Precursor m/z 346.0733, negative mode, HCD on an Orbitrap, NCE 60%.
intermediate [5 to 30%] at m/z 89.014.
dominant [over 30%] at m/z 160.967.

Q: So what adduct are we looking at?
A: [M+HCOO]-
Q: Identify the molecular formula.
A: C13H17Cl2N3O
Q: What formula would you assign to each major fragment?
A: 89.014 C5HN2-
Q: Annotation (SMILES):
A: O=C(Nc1cc(Cl)nc(Cl)c1)NC1CCCCCC1
